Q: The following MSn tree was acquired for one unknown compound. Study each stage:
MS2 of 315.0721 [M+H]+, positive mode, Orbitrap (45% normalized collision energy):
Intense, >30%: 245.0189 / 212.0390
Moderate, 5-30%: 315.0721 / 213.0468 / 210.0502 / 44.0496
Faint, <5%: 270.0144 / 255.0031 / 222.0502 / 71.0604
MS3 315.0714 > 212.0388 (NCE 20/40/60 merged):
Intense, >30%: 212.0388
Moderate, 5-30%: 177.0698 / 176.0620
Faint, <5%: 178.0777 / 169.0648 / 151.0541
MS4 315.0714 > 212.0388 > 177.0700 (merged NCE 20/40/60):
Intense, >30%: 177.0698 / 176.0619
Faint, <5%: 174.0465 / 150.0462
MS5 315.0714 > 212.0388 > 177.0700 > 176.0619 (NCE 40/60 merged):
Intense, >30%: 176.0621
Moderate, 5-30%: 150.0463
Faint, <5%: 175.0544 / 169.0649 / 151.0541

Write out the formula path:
C17H16ClN2S+ -(C3H7N2S)-> C14H9Cl+ -(Cl)-> C14H9+ -(H)-> C14H8+
FORMULA	C17H15ClN2S
SMILES	Clc1ccc2c(c1)C(C1=NCCN1)c1ccccc1CS2
